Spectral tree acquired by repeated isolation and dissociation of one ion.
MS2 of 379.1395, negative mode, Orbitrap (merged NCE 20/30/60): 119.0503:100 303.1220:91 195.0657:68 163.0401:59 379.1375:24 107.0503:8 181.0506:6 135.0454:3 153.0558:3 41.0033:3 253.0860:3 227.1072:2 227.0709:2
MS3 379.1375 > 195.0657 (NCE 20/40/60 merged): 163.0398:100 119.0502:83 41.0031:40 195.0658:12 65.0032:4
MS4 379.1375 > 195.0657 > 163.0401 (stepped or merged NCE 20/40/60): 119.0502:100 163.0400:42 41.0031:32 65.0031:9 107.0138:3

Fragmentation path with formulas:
C19H23O8- -(C9H12O4)-> C10H11O4- -(CH4O)-> C9H7O3-
Question: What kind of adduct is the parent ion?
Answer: [M-H]-
Question: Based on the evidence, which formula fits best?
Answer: C19H24O8
Question: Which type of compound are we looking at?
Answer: Benzene and substituted derivatives / Benzoic acids and derivatives
Question: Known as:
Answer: methyl 2-(4,5-dihydroxy-6-methoxy-3,6-dimethyl-2-oxocyclohex-3-en-1-yl)oxy-4-hydroxy-3,6-dimethylbenzoate
Question: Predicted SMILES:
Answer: COC(=O)c1c(C)cc(O)c(C)c1OC1C(=O)C(C)=C(O)C(O)C1(C)OC
Question: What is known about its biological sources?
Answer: Penicillium roseopurpureum
